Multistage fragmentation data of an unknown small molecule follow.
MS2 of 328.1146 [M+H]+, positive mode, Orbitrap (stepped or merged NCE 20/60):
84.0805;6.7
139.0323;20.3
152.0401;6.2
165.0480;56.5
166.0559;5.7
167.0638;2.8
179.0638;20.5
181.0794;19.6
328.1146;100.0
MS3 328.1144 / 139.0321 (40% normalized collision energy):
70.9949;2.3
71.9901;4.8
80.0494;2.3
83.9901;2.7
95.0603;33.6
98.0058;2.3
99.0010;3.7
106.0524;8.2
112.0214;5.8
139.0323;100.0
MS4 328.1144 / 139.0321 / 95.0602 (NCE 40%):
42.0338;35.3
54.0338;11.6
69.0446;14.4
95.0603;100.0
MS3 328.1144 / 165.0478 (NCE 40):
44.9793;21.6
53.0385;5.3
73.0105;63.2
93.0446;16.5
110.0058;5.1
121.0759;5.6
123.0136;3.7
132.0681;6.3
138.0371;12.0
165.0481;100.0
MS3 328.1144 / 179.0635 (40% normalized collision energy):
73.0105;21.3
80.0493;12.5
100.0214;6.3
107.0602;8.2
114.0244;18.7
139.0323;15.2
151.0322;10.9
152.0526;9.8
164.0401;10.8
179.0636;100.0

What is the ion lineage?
C14H22N3O2S2+, minus C8H15NO2S gives C6H7N2S+, minus CS gives C5H7N2+
C14H22N3O2S2+, minus C6H13NO2S gives C8H9N2S+
C14H22N3O2S2+, minus C5H11NO2S gives C9H11N2S+
1. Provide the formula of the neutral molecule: C14H21N3O2S2
2. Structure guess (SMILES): Cc1cn2c(S(=O)(=O)N3CCCCC3)c(C(C)C)nc2s1
3. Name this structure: 1-{[2-METHYL-6-(PROPAN-2-YL)IMIDAZO[2,1-B][1,3]THIAZOL-5-YL]SULFONYL}PIPERIDINE
